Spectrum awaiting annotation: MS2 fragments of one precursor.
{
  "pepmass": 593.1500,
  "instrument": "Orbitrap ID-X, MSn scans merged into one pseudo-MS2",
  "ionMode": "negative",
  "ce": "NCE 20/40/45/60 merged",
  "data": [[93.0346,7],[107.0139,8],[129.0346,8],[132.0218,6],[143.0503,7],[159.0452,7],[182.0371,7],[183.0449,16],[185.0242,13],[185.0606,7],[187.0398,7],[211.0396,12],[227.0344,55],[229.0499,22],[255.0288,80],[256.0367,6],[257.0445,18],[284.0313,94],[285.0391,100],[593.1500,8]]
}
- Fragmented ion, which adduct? [M-H]-
- Determine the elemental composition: C27H30O15
- Groups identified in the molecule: phenol, alcohol, glycoside, benzene ring
- Structure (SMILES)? c1(O)cc(O)cc2oc(-c3ccc(O)cc3)c(OC3OC(CO)C(O)C(OC4OC(C)C(O)C(O)C4O)C3O)c(=O)c12
- Identify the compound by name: 3''-O-L-Rhamnopyranosylastragalin
